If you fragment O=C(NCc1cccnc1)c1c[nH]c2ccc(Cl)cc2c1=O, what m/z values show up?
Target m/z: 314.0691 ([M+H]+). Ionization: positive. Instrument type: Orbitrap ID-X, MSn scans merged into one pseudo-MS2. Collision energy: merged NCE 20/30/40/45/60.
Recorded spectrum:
80.0494(80) [C5H6N+] | 92.0493(30) [C6H6N+] | 109.0759(100) [C6H9N2+] |
122.9996(42) | 150.0105(40) [C8H5ClN+] | 206.0005(29) [C10H5ClNO2+] |
314.0695(86) [C16H13ClN3O2+]
